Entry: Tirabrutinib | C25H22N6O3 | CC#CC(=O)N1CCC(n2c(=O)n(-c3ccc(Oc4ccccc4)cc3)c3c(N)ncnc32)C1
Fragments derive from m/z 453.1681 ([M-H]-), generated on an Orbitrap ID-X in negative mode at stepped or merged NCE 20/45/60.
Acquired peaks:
| m/z | rel. int. |
|---|---|
| 318.098 | 100 |
| 453.166 | 78 |
| 387.156 | 39 |
| 150.041 | 27 |
| 316.083 | 25 |
| 291.088 | 16 |
| 219.099 | 15 |
| 317.091 | 13 |
